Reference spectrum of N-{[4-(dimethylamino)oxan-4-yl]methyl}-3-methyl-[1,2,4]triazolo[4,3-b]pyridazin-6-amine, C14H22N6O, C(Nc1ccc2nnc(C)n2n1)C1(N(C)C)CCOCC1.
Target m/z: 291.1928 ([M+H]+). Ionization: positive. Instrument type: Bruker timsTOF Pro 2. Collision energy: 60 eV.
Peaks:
# MZ	I(rel)	label
77.039	19	C6H5+
122.059	15	C7H8NO+
128.108	14	C7H14NO+
135.067	100	C6H7N4+
149.070	33
150.077	20	C6H8N5+
162.078	20	C7H8N5+
216.125	12	C11H14N5+
